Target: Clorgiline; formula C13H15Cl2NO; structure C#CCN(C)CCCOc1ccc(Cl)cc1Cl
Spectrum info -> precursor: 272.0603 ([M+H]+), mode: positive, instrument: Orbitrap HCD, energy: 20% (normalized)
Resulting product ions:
high (> 30 %): 272.0608 [C13H16Cl2NO+]. mid (5–30 %): 70.0650 [C4H8N+], 82.0649 [C5H8N+], 110.0962 [C7H12N+], 232.0293 [C10H12Cl2NO+]. low (≤ 5 %): 44.0495 [C2H6N+], 68.0493 [C4H6N+].
